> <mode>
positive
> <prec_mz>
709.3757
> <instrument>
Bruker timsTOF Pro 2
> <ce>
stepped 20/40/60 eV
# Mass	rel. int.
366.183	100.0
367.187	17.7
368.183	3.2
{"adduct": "[2M+Na]+", "neutral_mass": "343.1930", "formula": "C16H29N3O3S"}
